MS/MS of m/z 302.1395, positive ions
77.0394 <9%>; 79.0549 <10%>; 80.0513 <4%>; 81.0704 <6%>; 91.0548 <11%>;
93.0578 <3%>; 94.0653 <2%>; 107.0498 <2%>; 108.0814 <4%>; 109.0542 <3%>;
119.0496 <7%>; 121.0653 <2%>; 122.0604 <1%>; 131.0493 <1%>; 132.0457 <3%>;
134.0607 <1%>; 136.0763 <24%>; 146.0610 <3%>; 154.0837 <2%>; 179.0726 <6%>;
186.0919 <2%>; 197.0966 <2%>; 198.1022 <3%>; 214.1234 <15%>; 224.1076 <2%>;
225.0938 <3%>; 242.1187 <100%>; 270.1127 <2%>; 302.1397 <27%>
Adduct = [M+H]+
Formula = C17H19NO4
Precursor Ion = C17H20NO4+
Fragments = 242.1187 C15H16NO2+, 214.1234 C14H16NO+, 136.0763 C8H10NO+
Diagnostic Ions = 91.0548 = benzyl/tropylium; 77.0394 = phenyl
Smiles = COC(=O)Cc1ccc(OCc2noc3c2CCCC3)cc1
Name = methyl 2-{4-[(4,5,6,7-tetrahydro-1,2-benzoxazol-3-yl)methoxy]phenyl}acetate
Instrument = Bruker timsTOF Pro 2
Collision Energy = stepped 20/40/60 eV
Ccs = 172.7
